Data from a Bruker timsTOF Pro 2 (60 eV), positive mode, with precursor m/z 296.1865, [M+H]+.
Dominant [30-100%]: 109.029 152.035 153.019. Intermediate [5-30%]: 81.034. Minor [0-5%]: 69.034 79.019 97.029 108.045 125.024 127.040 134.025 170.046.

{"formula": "C16H25NO4", "groups": "carboxylic acid; amide; furan", "smiles": "Cc1cc(C(=O)N(CC(C)C)CC(C)(C)C)oc1C(=O)O"}
